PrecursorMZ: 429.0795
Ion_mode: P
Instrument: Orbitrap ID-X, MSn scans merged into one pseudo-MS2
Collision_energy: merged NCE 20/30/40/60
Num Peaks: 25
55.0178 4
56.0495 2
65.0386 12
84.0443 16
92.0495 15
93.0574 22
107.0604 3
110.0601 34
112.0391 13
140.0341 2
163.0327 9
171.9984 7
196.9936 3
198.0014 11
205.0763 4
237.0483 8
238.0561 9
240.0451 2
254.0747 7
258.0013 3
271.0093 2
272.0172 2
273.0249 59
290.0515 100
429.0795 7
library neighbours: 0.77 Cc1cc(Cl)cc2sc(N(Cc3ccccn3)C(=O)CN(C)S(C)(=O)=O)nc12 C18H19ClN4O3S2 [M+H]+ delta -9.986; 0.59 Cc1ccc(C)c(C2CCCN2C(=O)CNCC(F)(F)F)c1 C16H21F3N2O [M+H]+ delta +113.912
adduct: [M+H]+
formula: C20H17ClN4O3S
fragments: 290.0515 C14H13ClN3S+, 273.0249 C14H10ClN2S+, 238.0561 C14H10N2S+, 163.0327 C8H7N2S+, 112.0391 C5H6NO2+, 93.0574 C6H7N+, 92.0495 C6H6N+, 84.0443 C4H6NO+
rdbe: 14
smiles: Cc1c(Cl)ccc2sc(N(Cc3ccccn3)C(=O)CN3C(=O)CCC3=O)nc12
